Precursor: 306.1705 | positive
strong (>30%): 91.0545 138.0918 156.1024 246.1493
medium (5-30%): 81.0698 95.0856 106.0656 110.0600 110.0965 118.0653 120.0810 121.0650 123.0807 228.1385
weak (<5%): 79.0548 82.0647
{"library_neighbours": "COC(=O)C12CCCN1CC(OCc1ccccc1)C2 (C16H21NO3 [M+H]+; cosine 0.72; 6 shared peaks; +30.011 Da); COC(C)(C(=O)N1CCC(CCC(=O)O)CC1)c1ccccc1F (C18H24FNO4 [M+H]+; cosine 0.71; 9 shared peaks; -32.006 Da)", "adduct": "[M+H]+", "neutral_mass": "305.1627", "formula": "C17H23NO4", "smiles": "COC(C(=O)N1CCCCC1CCC(=O)O)c1ccccc1", "instrument": "Bruker timsTOF Pro 2", "collision_energy": "40 eV", "ccs": "164.8"}
